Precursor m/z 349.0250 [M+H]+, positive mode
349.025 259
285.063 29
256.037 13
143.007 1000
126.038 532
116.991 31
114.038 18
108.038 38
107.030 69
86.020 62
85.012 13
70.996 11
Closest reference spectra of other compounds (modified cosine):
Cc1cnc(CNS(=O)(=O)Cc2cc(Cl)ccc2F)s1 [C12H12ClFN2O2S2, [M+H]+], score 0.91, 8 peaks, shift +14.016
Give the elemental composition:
C13H14ClFN2O2S2
Proposed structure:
Cc1nc(CNS(=O)(=O)Cc2ccc(F)c(Cl)c2)sc1C
MS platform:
Bruker timsTOF Pro 2
Which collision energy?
stepped 20/40/60 eV
Collision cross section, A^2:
173.3
